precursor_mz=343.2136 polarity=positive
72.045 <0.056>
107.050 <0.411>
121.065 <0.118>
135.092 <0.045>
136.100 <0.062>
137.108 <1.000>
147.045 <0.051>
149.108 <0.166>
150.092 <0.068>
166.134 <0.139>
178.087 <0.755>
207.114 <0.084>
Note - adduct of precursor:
[M+H]+
Based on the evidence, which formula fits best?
C19H26N4O2
Best-matching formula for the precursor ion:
C19H27N4O2+
Write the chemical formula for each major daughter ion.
178.087 C10H12NO2+, 166.134 C9H16N3+, 149.108 C9H13N2+, 137.108 C8H13N2+, 107.050 C7H7O+
Please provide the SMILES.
CNC(=O)COc1ccccc1CNCC1CCCn2cc(C)nc21
Which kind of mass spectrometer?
Bruker timsTOF Pro 2
Collision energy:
40 eV
Collision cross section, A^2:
183.4
